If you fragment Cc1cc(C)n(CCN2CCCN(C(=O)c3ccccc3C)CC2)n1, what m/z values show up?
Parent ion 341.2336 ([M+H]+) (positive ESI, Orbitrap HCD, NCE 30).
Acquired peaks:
81.033 14 C5H5O+
84.080 2 C5H10N+
119.049 51 C8H7O+
147.080 21 C10H11O+
176.107 10 C11H14NO+
202.122 8 C13H16NO+
245.165 100 C15H21N2O+
341.233 28 C20H29N4O+
